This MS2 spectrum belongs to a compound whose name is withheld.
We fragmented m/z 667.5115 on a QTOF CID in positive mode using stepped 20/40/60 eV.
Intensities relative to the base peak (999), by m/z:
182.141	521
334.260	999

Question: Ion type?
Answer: [2M+H]+
Question: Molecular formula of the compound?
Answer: C18H31N5O
Question: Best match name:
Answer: 1-(4,5-dimethyl-4H-1,2,4-triazol-3-yl)-4-(3,3,5-trimethylcyclohexanecarbonyl)piperazine
Question: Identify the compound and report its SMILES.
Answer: Cc1nnc(N2CCN(C(=O)C3CC(C)CC(C)(C)C3)CC2)n1C
